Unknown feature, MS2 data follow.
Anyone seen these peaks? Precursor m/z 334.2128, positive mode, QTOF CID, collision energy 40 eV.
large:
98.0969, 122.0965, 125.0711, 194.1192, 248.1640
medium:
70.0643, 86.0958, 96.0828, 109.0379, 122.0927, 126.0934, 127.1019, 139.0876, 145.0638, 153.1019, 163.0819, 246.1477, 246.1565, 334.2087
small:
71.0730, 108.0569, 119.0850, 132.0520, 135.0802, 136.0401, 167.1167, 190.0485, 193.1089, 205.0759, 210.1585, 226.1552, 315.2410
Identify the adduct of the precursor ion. [M+H]+. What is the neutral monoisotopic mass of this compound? 333.2052. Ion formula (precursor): C18H28N3O3+. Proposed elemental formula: C18H27N3O3. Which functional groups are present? alcohol; tertiary amine; urea; benzene ring; piperidine. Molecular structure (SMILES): Cc1ccccc1OCC(O)CN1CCC(N2CCNC2=O)CC1. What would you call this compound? 1-{1-[2-hydroxy-3-(2-methylphenoxy)propyl]piperidin-4-yl}imidazolidin-2-one.
